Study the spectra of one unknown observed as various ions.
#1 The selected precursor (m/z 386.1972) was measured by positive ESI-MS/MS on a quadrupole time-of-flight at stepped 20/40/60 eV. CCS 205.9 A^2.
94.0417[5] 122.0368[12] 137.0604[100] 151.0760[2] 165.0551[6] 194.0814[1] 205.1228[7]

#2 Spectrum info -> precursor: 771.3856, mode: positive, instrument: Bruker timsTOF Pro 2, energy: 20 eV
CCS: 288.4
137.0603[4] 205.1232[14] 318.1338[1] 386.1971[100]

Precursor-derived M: 385.1899 from 386.1972 as [M+H]+, 385.1892 from 771.3856 as [2M+H]+.
Formula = C22H27NO5
Fragments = from the [M+H]+ precursor, 205.1228 C13H17O2+; 165.0551 C9H9O3+; 137.0604 C8H9O2+; 122.0368 C7H6O2+; 94.0417 C6H6O+
Smiles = c1c(OC)cc(C(=O)NCc2ccc(OC3CCCC3)c(OC)c2)cc1OC
Name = N-{[4-(cyclopentyloxy)-3-methoxyphenyl]methyl}-3,5-dimethoxybenzamide
